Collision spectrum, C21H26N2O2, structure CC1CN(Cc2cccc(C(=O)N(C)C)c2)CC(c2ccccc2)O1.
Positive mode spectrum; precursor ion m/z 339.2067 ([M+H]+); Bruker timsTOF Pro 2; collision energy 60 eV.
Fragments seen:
m/z	INTENSITY
65.040	3
91.055	100
115.055	2
117.058	3
119.050	42
130.066	5
132.081	6
